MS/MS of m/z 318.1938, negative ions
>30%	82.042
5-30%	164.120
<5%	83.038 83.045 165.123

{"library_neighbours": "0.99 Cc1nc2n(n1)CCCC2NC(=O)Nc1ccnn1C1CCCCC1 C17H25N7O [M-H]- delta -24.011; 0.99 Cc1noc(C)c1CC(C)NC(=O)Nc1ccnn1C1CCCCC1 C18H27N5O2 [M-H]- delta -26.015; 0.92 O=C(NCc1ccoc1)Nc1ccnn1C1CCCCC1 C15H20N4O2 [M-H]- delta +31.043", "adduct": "[M-H]-", "formula": "C16H25N5O2", "groups": "lactam; urea; pyrazole", "smiles": "CN1CC(NC(=O)Nc2ccnn2C2CCCCC2)CCC1=O", "instrument": "Bruker timsTOF Pro 2", "collision_energy": "40 eV", "ccs": "185.5"}
